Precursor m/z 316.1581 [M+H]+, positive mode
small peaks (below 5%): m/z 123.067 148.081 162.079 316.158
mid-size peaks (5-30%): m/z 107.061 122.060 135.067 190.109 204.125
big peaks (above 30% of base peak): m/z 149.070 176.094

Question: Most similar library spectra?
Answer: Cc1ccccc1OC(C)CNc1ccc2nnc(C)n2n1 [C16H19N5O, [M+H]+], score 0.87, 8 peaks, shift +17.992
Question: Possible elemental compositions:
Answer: C8H25N7O2S2 (-0.9 ppm), C16H21N5S (-3.0 ppm), C16H18FN5O (+4.1 ppm), C11H24F2N3O3P (-4.8 ppm), C12H27Cl2N3O2 (+8.9 ppm); 32 CHNOPSFCl formulas within 10 ppm
Question: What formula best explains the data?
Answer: C16H18FN5O
Question: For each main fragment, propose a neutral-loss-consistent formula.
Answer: 190.109 C9H12N5+, 176.094 C8H10N5+
Question: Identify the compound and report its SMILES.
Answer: CCC(CNc1ccc2nnc(C)n2n1)Oc1ccccc1F
Question: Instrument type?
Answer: Bruker timsTOF Pro 2
Question: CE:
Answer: 40 eV
